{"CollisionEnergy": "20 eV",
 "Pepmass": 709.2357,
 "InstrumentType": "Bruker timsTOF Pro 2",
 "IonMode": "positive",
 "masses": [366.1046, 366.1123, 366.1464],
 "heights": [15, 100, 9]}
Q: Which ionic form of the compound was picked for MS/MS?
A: [2M+Na]+
Q: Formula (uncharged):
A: C19H18FNO4
